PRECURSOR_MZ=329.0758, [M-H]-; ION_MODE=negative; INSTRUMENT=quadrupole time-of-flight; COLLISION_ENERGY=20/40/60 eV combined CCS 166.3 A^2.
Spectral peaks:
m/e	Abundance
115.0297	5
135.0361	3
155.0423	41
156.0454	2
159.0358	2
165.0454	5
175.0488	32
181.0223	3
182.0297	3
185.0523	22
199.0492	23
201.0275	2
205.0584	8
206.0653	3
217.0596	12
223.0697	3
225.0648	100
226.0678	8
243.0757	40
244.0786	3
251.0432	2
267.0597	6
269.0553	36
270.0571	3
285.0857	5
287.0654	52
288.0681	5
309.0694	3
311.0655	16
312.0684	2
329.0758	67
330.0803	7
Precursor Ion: C14H12F3N2O4-
Formula: C14H13F3N2O4
Rdbe: 8
Smiles: C1(C(=O)Nc2cc(C(F)(F)F)ccc2NC(C)=O)CC1C(=O)O
